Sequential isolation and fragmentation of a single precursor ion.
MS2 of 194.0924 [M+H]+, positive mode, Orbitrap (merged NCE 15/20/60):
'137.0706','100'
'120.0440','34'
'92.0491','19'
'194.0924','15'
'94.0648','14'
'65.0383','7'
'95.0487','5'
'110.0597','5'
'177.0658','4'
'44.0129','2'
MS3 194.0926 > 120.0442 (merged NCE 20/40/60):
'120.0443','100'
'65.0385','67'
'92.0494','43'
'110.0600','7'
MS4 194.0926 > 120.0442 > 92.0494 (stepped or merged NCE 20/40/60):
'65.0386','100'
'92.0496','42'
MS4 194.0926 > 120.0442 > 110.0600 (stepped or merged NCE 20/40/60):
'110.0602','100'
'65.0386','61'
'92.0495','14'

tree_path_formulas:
C9H12N3O2+ -(C2H6N2O)-> C7H6NO+ -(CO)-> C6H6N+
{"formula": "C9H11N3O2", "smiles": "O=C(N)c1ccc(NC(=O)CN)cc1", "name": "4-(2-aminoacetamido)benzamide"}
